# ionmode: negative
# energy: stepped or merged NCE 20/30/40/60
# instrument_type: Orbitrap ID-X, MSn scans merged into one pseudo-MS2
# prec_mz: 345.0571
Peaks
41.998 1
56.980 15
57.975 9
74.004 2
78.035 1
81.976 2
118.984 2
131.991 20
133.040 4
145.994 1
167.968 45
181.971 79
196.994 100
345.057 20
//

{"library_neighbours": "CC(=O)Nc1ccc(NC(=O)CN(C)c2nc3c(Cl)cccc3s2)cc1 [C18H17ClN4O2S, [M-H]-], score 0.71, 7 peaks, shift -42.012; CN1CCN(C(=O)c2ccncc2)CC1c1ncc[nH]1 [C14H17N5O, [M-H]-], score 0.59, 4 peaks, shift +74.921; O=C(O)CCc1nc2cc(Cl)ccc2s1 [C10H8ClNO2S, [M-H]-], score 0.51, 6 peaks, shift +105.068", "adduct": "[M-H]-", "neutral_mass": "346.0655", "candidate_formulas": "C10H16F2N2O7S (-0.7 ppm), C9H17ClF5N2O2P (+2.1 ppm), C16H15ClN4OS (-3.3 ppm), C10H14ClF3N4O4 (-3.4 ppm); 57 CHNOPSFCl formulas within 5 ppm", "formula": "C16H15ClN4OS", "groups": "amide, benzene ring, pyridine, thiazole, aryl chloride", "smiles": "CN(CC(=O)NCc1ccncc1)c1nc2c(Cl)cccc2s1"}
